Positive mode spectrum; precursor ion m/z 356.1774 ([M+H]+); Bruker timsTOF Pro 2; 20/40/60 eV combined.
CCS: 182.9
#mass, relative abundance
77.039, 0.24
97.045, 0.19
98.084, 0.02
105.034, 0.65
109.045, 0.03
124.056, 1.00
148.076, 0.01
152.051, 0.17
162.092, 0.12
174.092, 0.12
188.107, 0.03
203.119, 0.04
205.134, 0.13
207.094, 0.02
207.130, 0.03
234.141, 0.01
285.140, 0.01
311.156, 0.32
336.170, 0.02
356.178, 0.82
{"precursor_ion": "C20H23FN3O2+", "neutral_losses": "CH3NO (formamide (or NH3 + CO)) to 311.156", "formula": "C20H22FN3O2", "rdbe": "11", "groups": "amide, tertiary amine, benzene ring, aryl fluoride", "smiles": "NC(=O)C(c1ccc(F)cc1)N1CCCN(C(=O)c2ccccc2)CC1"}
